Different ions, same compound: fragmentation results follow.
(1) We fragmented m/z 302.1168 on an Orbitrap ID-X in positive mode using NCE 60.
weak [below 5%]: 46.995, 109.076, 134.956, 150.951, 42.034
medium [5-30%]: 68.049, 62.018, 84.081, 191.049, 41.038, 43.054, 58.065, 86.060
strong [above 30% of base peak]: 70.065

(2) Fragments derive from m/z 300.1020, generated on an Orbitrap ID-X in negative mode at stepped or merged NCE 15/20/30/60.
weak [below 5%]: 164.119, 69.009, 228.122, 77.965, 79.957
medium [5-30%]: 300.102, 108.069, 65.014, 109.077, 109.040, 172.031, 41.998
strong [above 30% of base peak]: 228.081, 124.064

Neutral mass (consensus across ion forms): 301.1095 from 302.1168 as [M+H]+; 301.1093 from 300.1020 as [M-H]-
1. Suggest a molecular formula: C12H19N3O4S
2. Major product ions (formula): from the [M-H]- precursor, 228.081 C9H14N3O2S-, 172.031 C6H8N2O2S-, 109.077 C6H9N2-, 108.069 C6H8N2-, 65.014 C3HN2-
3. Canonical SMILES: CC(C)c1ncc(S(=O)(=O)N(CCC(=O)O)C2CC2)[nH]1
